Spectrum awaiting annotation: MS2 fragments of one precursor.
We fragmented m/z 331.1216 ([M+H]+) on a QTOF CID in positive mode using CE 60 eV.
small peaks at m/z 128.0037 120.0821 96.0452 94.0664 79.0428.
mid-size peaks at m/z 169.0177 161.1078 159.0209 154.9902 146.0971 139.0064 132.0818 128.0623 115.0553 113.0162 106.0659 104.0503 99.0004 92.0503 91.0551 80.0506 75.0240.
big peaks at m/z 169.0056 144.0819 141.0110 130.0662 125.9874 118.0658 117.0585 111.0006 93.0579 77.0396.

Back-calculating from [M+H]+, 331.1216 - 1.0073 yields a neutral mass of 330.1143 Da.
Taking C18H19ClN2O2 from the 69 candidates at 10 ppm (+2.5 ppm error, RDBE 10).
Interpreting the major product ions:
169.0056 C8H6ClO2+, loss of C10H14N2
141.0110 C7H6ClO+, loss of C11H14N2O
130.0662 C9H8N+, loss of C9H12ClNO2
125.9874 C6H3ClO+, loss of C12H17N2O
111.0006 C6H4Cl+, loss of C12H16N2O2
Formula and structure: C18H19ClN2O2; COc1cc(C(=O)N2CCC(Cc3ccncc3)C2)ccc1Cl
